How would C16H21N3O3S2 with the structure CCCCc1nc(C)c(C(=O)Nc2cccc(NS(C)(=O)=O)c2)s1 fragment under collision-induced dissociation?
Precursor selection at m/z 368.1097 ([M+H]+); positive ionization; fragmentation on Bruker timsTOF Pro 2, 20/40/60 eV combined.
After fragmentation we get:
large (30-100%): 182.064 [C9H12NOS+] / 368.110 [C16H22N3O3S2+]
medium (5-30%): 154.069 [C8H12NS+] / 289.125 [C15H19N3OS+]
small (0-5%): 70.996 / 113.030 [C5H7NS+] / 156.085 [C8H14NS+] / 247.078 / 260.086 [C13H14N3OS+]
Collision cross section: 178.4
